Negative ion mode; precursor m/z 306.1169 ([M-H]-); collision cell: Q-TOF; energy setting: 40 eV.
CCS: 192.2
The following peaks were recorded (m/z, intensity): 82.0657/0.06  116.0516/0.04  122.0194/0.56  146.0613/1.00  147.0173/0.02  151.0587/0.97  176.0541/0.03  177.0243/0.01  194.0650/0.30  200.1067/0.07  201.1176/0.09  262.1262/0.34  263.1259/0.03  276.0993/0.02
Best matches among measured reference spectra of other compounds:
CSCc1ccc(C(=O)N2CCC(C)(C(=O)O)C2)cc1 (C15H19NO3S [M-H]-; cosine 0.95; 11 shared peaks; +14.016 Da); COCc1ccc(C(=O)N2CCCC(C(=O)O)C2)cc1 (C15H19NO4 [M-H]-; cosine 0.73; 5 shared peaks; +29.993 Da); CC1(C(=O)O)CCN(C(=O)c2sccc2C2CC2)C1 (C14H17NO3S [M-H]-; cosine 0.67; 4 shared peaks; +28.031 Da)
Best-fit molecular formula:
C16H21NO3S
Main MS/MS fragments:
151.0587 C9H11S-, 146.0613 C9H8NO-, 122.0194 C7H6S-
Detected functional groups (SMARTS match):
carboxylic acid; amide; thioether; benzene ring; pyrrolidine
Structural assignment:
C1CN(C(=O)c2ccc(CSCC)cc2)CC1(C)C(=O)O
